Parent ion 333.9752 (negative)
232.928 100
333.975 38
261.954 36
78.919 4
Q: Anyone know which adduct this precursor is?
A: [M-H]-
Q: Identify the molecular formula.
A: C11H14BrNO4S
Q: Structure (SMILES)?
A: Cc1cc(Br)cc(S(=O)(=O)N(C)C(C)C(=O)O)c1
Q: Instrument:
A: Bruker timsTOF Pro 2
Q: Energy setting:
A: 20 eV
Q: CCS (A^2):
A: 164.1
